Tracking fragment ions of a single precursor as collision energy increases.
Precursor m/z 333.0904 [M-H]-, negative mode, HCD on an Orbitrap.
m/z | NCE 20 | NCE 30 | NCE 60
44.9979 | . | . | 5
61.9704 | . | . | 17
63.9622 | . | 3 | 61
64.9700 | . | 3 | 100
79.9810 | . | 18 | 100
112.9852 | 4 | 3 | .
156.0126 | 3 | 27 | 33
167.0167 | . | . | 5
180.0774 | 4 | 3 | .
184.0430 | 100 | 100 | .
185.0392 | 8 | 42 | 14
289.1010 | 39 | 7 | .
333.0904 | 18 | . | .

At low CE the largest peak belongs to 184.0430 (C8H10NO2S-); by high CE, 79.9810 (H2NO2S-) is largest.
Question: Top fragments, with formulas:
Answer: 289.1010 C15H17N2O2S-; 185.0392 C7H9N2O2S-; 184.0430 C8H10NO2S-; 156.0126 C6H6NO2S-; 79.9810 H2NO2S-; 64.9700 HO2S-; 63.9622 O2S-; 61.9704 NOS-
Question: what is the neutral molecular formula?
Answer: C16H18N2O4S
Question: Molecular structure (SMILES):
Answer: CCc1ccc(S(=O)(=O)NC(C)c2cccnc2)cc1C(=O)O
Question: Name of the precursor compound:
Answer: 2-ethyl-5-{[(1S)-1-(pyridin-3-yl)ethyl]sulfamoyl}benzoic acid
